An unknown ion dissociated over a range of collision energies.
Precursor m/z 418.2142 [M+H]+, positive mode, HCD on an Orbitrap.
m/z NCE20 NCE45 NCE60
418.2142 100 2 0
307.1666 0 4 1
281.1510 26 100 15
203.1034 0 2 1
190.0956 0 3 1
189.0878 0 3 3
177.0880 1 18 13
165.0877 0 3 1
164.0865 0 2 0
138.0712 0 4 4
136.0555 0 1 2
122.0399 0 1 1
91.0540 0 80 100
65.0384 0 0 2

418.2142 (C23H25FN7+) is most intense at low collision energy but is overtaken by 91.0540 (C7H7+) at high collision energy.
FRAGMENTS: 281.1510 C15H17N6+; 177.0880 C7H9N6+; 91.0540 C7H7+
FORMULA: C23H24FN7
SMILES: c1cc(N2CCN(c3nc(NCc4ccccc4)c4cnn(C)c4n3)CC2)ccc1F
